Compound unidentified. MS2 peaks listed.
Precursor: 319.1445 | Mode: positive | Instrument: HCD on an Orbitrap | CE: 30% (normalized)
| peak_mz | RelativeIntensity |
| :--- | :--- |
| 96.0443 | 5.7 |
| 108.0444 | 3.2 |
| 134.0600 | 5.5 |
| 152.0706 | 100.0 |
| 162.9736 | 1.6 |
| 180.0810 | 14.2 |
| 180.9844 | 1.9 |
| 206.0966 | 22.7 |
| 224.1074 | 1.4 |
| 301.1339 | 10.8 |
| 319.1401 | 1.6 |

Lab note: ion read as [M+H]+, so M = 319.1445 - 1.0073 = 318.1372 Da.
Within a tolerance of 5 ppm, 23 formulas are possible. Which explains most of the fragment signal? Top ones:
C20H18N2O2 +1.2 ppm, 98%
C10H16F2N8O2 +2.5 ppm, 98%
C12H22N4O4S +3.3 ppm, 98%
Tie-break: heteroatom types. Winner C20H18N2O2 (+1.2 ppm, RDBE 13); runner-up C10H16F2N8O2 needs more element kinds.
Observed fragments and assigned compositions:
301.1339 C20H17N2O+, loss of water (H2O)
206.0966 C15H12N+, loss of C5H7NO2
180.0810 C13H10N+, loss of C7H9NO2
152.0706 C8H10NO2+, loss of C12H9N
134.0600 C8H8NO+, loss of C12H11NO
108.0444 C6H6NO+, loss of C14H13NO
96.0443 C5H6NO+, loss of C15H13NO
Annotation: OC(COc1ccccn1)Cn1c2ccccc2c2ccccc21, C20H18N2O2
Spatial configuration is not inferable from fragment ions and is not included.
